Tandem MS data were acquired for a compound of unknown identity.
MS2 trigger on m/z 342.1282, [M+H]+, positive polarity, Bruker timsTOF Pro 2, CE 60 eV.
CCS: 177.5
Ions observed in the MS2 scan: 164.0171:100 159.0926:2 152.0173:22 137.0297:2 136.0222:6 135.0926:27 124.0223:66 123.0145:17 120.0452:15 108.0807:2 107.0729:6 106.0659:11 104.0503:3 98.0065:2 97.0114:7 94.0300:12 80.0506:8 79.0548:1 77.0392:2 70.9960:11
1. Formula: C18H19N3O2S
2. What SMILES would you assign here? CCC(=O)Nc1ccc(C)c(NCc2cnc(-c3ccco3)s2)c1
